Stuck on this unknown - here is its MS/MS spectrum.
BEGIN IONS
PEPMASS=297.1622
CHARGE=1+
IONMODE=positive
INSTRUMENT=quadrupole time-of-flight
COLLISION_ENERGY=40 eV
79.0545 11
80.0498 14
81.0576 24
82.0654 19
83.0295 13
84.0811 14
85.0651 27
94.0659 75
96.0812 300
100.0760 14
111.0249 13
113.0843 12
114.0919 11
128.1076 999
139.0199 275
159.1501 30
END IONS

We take [M+H]+, so the intact neutral weighs 297.1622 - 1.0073 = 296.1549 Da.
Elemental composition C15H21FN2O3 (+4.4 ppm, RDBE 6), picked from 25 formulas within 10 ppm.
What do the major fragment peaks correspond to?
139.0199 C7H4FO2+, loss of C8H18N2O
128.1076 C7H14NO+, loss of C8H8FNO2
96.0812 C6H10N+, loss of C9H12FNO3
Substructures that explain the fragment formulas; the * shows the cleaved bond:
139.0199 *C(=O)c1ccc(F)cc1O
128.1076 *CC1CC(OC)CN1C
96.0812 *CC1CC(*)CN1C
The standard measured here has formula C15H21FN2O3 and structure COC1CC(CN(C)C(=O)c2ccc(F)cc2O)N(C)C1.
